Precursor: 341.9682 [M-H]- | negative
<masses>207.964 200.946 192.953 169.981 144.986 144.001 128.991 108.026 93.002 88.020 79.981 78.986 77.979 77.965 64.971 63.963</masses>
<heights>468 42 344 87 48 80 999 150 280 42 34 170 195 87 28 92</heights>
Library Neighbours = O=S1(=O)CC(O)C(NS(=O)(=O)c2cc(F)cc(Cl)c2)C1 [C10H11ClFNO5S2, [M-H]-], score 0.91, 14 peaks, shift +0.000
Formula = C10H11ClFNO5S2
Groups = sulfone; alcohol; sulfonamide; benzene ring; aryl fluoride; aryl chloride
Name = rac-3-chloro-4-fluoro-N-[(3R,4R)-4-hydroxy-1,1-dioxo-1lambda6-thiolan-3-yl]benzene-1-sulfonamide
Smiles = O=S1(=O)CC(O)C(NS(=O)(=O)c2ccc(F)c(Cl)c2)C1
Instrument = Bruker timsTOF Pro 2
Collision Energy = 60 eV
Ccs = 166.1
